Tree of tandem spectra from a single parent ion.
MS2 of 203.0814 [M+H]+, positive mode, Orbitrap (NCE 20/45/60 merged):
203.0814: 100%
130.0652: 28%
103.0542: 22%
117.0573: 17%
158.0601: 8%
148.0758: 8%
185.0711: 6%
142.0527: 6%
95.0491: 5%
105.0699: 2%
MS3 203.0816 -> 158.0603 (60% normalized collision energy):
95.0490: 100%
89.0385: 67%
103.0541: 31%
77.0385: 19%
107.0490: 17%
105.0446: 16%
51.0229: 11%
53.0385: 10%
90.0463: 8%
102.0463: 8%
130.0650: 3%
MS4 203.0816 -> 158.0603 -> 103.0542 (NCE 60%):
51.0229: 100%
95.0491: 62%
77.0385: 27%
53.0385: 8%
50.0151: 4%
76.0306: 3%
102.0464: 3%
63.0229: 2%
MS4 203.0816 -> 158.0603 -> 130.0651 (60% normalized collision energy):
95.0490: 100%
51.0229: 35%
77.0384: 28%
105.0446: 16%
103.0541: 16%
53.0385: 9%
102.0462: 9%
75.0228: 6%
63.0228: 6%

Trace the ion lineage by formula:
C11H11N2O2+ -(CH3NO)-> C10H8NO+ -(C2HNO)-> C8H7+
C11H11N2O2+ -(CH3NO)-> C10H8NO+ -(CO)-> C9H8N+
Top-ranked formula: C11H10N2O2
Name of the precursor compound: 2-(1H-imidazol-1-yl)-5-methylbenzoic acid
SMILES: Cc1ccc(-n2ccnc2)c(C(=O)O)c1
